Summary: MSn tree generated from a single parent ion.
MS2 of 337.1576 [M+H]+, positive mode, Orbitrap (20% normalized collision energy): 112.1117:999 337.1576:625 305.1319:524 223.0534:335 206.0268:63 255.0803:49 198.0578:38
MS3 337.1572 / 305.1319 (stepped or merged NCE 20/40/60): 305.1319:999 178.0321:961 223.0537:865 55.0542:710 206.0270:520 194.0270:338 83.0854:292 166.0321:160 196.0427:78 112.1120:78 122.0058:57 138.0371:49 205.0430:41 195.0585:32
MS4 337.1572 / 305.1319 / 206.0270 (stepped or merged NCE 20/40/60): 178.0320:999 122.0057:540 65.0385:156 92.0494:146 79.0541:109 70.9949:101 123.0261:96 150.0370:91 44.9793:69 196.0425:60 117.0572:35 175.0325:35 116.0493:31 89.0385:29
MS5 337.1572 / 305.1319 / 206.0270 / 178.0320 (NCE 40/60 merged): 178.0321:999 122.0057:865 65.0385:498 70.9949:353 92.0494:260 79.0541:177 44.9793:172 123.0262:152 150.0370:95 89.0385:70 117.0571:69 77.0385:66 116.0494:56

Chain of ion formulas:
C17H25N2O3S+, minus CH4O gives C16H21N2O2S+, minus C6H13N gives C10H8NO2S+, minus CO gives C9H8NOS+
FORMULA	C17H24N2O3S
SMILES	COC(=O)c1c(NC(=O)CNC2CCCCC2)sc2c1CCC2
